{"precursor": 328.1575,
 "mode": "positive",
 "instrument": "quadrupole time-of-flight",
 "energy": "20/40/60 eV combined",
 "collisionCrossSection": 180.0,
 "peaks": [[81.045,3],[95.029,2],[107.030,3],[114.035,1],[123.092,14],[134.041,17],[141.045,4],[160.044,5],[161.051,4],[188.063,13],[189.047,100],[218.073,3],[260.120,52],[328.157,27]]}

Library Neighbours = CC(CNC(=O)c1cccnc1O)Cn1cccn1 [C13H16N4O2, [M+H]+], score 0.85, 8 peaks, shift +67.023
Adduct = [M+H]+
Formula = C17H18FN5O
Fragments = 260.120 C14H15FN3O+, 189.047 C10H6FN2O+, 188.063 C10H7FN3+
Smiles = c1cc(F)ccc1-n1ccc(C(=O)NCC(C)Cn2cccn2)n1
